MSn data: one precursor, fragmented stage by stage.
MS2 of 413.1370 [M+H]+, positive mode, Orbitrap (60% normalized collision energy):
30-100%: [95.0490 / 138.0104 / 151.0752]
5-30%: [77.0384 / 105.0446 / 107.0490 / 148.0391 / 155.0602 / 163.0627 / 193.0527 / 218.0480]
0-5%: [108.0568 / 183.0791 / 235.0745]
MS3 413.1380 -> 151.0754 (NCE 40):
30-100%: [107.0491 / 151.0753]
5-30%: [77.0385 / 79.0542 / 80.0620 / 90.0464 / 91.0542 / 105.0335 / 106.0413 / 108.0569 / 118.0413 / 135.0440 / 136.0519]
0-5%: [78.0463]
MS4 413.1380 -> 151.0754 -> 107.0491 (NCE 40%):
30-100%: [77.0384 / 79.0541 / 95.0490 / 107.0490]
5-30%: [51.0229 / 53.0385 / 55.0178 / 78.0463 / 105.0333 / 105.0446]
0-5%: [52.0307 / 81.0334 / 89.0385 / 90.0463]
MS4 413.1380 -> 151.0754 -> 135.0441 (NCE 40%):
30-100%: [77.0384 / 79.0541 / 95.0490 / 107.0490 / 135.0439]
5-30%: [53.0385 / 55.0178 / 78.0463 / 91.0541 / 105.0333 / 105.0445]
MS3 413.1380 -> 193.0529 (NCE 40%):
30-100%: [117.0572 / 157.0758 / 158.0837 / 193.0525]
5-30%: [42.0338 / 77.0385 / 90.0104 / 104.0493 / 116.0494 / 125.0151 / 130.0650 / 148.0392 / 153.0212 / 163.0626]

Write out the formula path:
C21H22ClN4O3+ -(C12H11ClN4O)-> C9H11O2+ -(C2H4O)-> C7H7O+
C21H22ClN4O3+ -(C12H11ClN4O)-> C9H11O2+ -(CH4)-> C8H7O2+
C21H22ClN4O3+ -(C11H12N2O3)-> C10H10ClN2+
{"formula": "C21H21ClN4O3", "smiles": "COc1ccc(CC(=O)NN=Cc2c(C)nn(-c3ccccc3)c2Cl)cc1OC"}
